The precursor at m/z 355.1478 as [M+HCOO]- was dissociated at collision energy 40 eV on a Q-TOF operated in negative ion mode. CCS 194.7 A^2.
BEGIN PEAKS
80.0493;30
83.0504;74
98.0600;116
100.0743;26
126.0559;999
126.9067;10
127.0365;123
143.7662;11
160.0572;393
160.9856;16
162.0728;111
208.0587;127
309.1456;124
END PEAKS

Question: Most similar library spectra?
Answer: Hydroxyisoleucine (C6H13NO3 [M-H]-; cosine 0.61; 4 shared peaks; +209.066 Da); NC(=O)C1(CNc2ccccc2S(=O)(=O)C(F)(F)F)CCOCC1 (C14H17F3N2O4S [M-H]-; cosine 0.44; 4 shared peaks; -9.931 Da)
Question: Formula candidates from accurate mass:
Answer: C16H20F2N2O2 (+1.0 ppm), C13H21F3N2O3 (-2.7 ppm), C12H16F2N8 (+9.7 ppm); 28 CHNOPSFCl formulas within 10 ppm
Question: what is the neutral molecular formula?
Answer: C16H20F2N2O2
Question: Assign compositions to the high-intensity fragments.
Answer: 208.0587 C11H8F2NO-, 160.0572 C10H7FN-, 127.0365 C7H5F2-, 126.0559 C6H8NO2-, 98.0600 C5H8NO-
Question: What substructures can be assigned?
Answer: alcohol; urea; benzene ring; aryl fluoride
Question: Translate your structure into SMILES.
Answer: O=C(NC1CCCc2c(F)cc(F)cc21)NC1CCCC1O
